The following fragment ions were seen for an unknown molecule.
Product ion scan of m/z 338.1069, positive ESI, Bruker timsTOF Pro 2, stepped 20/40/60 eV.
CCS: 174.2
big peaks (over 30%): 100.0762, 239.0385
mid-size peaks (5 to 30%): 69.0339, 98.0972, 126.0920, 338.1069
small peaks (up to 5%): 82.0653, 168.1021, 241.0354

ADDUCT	[M+H]+
NEUTRAL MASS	337.0993
PRECURSOR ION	C16H18ClFN3O2+
FRAGMENTS	239.0385 C11H9ClFN2O+, 126.0920 C7H12NO+, 100.0762 C5H10NO+, 98.0972 C6H12N+, 69.0339 C4H5O+
FORMULA	C16H17ClFN3O2
RDBE	9
GROUPS	lactam, benzene ring, aryl fluoride, aryl chloride
SMILES	CC(Cc1nc(-c2ccc(F)cc2Cl)no1)N1CCCCC1=O
NAME	1-{1-[3-(2-chloro-4-fluorophenyl)-1,2,4-oxadiazol-5-yl]propan-2-yl}piperidin-2-one
